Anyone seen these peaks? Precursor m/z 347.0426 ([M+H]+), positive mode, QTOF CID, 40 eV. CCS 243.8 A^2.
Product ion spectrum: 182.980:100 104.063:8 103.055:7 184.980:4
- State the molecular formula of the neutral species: C13H19BrN2O2S
- Inferred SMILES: Cc1cccc(CN2CCC(S(N)(=O)=O)CC2)c1Br
- Best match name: 1-[(2-bromo-3-methylphenyl)methyl]piperidine-4-sulfonamide
